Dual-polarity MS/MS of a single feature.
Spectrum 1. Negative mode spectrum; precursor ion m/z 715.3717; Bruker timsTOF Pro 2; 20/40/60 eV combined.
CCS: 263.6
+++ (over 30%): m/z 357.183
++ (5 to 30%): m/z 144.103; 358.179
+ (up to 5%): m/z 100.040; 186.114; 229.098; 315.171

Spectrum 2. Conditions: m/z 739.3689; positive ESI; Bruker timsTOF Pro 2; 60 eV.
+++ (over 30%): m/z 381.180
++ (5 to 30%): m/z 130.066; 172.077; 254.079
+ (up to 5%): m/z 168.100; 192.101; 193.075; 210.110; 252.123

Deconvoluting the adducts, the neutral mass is 358.1895 from 715.3717 as [2M-H]-, 358.1898 from 739.3689 as [2M+Na]+.
Write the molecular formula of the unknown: C20H26N2O4
Give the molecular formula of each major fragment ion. from the [2M+Na]+ precursor, 381.180 C20H26N2NaO4+, 254.079 C13H13NNaO3+, 172.077 C11H10NO+, 130.066 C9H8N+
Structure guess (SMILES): CC(=O)N1C=Cc2ccccc2C1CC(=O)NCC(CC(C)C)C(=O)O
